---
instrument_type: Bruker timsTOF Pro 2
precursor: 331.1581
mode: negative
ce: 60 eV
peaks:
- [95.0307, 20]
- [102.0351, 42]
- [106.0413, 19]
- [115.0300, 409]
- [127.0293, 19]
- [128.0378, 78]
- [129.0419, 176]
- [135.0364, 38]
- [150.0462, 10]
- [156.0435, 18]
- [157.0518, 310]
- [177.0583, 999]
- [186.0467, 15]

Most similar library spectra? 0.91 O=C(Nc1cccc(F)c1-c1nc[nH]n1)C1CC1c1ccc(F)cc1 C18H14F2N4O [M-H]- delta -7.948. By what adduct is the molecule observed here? [M-H]-. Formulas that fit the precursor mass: C9H23ClF2N8O (+0.7 ppm), C8H23F2N8O2P (+1.2 ppm), C17H21FN4O2 (+1.6 ppm), C15H26FN2O3P (-3.4 ppm), C13H27ClF2N2O3 (-7.4 ppm); 40 CHNOPSFCl formulas within 10 ppm. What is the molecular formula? C17H21FN4O2. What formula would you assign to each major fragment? 177.0583 C8H6FN4-; 157.0518 C8H5N4-; 128.0378 C8H4N2-. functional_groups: amide; benzene ring; aryl fluoride. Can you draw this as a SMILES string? C(=O)(CCCC1CCOCC1)Nc1cccc(F)c1-c1nc[nH]n1. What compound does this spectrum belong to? N-[3-fluoro-2-(1H-1,2,4-triazol-3-yl)phenyl]-4-(oxan-4-yl)butanamide.
